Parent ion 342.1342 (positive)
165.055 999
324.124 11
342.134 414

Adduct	[M+H]+
Formula	C19H19NO5
Fragments	165.055 C9H9O3+
Rdbe	11
Smiles	COc1ccc(OC)c(C(=O)N2CCc3c(cccc3C(=O)O)C2)c1
Instrument	Bruker timsTOF Pro 2
Collision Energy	20 eV
Ccs	180.7
